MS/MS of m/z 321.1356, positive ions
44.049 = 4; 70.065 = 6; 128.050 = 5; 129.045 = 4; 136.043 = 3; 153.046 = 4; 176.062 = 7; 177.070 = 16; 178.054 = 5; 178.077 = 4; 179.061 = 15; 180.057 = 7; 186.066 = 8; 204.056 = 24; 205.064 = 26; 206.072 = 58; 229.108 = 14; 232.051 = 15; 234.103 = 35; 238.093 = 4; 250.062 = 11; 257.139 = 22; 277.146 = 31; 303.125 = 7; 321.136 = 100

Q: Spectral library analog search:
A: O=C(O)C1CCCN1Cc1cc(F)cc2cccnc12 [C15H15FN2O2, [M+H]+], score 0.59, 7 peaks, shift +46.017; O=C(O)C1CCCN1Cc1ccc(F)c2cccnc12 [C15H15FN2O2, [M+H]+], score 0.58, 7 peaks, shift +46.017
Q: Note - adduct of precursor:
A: [M+H]+
Q: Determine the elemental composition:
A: C15H17FN4O3
Q: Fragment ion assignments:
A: 277.146 C14H18FN4O+; 257.139 C14H17N4O+; 234.103 C12H13FN3O+; 206.072 C10H9FN3O+; 204.056 C10H7FN3O+
Q: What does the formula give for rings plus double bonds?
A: 9
Q: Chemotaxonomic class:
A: Naphthyridines
Q: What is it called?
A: enoxacin
Q: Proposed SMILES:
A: CCn1cc(C(=O)O)c(=O)c2cc(F)c(N3CCNCC3)nc21
Q: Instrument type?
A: Orbitrap ID-X, MSn scans merged into one pseudo-MS2
Q: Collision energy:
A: merged NCE 20/40/45/60
